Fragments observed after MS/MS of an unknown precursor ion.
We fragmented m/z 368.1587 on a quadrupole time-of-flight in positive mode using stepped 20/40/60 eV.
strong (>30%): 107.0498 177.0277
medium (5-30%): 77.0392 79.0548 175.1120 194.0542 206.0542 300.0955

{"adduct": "[M+H]+", "precursor_ion": "C18H21F3N3O2+", "fragments": "300.0955 C13H13F3N3O2+, 206.0542 C7H7F3N3O+, 194.0542 C6H7F3N3O+, 177.0277 C6H4F3N2O+, 175.1120 C12H15O+", "formula": "C18H20F3N3O2", "rdbe": "9", "groups": "amide, benzene ring, pyrazole, trifluoromethyl", "smiles": "c1cccc(CNC(=O)c2cnn(CC(F)(F)F)c2)c1OC1CCCC1"}
